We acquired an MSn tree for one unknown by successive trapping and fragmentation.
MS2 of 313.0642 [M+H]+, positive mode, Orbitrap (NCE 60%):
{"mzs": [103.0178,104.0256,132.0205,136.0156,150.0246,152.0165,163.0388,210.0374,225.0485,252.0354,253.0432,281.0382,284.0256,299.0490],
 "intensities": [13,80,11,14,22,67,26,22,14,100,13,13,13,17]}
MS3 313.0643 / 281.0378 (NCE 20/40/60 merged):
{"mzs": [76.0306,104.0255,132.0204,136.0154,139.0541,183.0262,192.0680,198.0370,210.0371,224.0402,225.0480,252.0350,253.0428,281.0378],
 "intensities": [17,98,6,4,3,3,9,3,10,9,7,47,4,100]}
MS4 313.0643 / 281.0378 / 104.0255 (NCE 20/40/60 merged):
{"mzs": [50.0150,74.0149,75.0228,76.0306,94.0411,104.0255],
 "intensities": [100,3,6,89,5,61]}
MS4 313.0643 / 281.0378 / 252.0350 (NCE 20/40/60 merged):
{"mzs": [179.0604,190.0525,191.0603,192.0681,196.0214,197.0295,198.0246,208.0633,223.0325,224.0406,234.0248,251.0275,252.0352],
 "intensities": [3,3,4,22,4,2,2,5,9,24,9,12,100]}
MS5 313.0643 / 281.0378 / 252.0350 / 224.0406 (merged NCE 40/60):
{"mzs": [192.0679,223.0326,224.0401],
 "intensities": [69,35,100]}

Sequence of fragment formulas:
C16H13N2O3S+, minus CH4O gives C15H9N2O2S+, minus C8H5N2OS gives C7H4O+
C16H13N2O3S+, minus CH4O gives C15H9N2O2S+, minus CHO gives C14H8N2OS+, minus CO gives C13H8N2S+
{"formula": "C16H12N2O3S", "smiles": "COC(=O)c1ccc(C(=O)Nc2ccc3scnc3c2)cc1"}
